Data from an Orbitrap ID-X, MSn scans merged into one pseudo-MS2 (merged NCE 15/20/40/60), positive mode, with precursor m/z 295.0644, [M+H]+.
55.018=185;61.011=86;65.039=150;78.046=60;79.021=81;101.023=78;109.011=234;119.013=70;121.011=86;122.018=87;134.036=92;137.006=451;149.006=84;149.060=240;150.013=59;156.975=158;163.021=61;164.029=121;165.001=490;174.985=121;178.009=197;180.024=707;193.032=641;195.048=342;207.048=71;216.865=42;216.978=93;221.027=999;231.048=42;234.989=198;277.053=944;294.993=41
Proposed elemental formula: C14H14O5S. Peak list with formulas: 277.053 C14H13O4S+, 221.027 C11H9O3S+, 180.024 C9H8O2S+. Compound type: Benzothiophenes / 1-benzothiophenes. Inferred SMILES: COc1cc2cc(C(=O)CCC(=O)O)sc2cc1OC. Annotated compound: MSA-2.
